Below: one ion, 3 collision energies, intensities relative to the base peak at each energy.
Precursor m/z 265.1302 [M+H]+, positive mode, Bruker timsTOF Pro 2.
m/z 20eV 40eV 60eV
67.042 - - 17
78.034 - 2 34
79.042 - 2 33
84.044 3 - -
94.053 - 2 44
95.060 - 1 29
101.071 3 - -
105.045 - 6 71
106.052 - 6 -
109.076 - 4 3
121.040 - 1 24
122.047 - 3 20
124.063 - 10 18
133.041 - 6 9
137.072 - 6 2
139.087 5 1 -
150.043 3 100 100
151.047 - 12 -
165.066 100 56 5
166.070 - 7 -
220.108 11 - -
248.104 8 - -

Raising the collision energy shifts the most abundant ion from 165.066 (C8H9N2O2+) to 150.043 (C7H6N2O2+).
{"fragments": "220.108 C11H14N3O2+, 165.066 C8H9N2O2+, 150.043 C7H6N2O2+, 124.063 C6H8N2O+, 122.047 C6H6N2O+, 121.040 C6H5N2O+, 105.045 C6H5N2+, 95.060 C5H7N2+", "formula": "C12H16N4O3", "smiles": "COc1ncc(C)cc1NC(=O)NC1(C(N)=O)CC1"}
